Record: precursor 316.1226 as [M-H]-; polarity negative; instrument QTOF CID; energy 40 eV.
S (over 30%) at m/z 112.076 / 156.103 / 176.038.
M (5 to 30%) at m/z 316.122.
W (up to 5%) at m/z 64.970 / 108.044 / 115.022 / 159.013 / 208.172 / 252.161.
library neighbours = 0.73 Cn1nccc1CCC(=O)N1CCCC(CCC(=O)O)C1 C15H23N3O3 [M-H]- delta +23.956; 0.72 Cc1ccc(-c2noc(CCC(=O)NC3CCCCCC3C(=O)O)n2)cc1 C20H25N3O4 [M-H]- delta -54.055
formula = C14H23NO5S
fragments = 176.038 C6H10NO3S-; 156.103 C8H14NO2-; 112.076 C6H10NO-; 108.044 C6H6NO-
smiles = CC1(NC(=O)C2CCS(=O)(=O)CC2)CCCCC1C(=O)O
